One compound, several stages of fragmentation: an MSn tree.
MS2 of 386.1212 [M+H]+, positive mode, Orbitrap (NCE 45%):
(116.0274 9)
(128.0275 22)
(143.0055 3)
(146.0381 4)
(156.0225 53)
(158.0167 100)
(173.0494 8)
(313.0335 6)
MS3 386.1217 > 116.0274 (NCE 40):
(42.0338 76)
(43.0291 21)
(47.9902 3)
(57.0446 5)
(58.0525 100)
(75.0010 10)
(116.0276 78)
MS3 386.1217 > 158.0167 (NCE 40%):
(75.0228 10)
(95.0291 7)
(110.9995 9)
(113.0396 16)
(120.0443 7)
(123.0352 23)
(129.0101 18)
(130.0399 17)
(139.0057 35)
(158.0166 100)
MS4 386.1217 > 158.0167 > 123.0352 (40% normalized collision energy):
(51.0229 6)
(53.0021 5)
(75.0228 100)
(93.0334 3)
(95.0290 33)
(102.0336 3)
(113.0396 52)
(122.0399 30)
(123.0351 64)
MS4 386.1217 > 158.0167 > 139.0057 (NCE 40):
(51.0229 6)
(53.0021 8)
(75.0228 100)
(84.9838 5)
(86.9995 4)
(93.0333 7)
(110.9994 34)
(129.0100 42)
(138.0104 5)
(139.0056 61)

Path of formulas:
C16H22ClFN5OS+ -(C13H16ClFN2O)-> C3H6N3S+
C16H22ClFN5OS+ -(C9H16N4OS)-> C7H6ClFN+
{"formula": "C16H21ClFN5OS", "smiles": "Cc1nnc(SCC(=O)NC(C)(C)C)n1NCc1c(F)cccc1Cl"}
